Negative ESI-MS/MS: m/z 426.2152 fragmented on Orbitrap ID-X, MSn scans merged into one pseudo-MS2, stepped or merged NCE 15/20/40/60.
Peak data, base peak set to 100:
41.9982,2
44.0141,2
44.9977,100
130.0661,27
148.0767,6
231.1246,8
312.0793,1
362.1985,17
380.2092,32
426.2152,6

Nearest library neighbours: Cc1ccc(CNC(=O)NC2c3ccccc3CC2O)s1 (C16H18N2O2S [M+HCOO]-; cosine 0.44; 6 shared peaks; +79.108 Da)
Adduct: [M+HCOO]-
Empirical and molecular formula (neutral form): C21H27N5O2
Which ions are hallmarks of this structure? 41.9982 = cyanate
Annotation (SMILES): N1(c2ccc(CNC(=O)NC3c4ccccc4CC3O)cn2)CCN(C)CC1
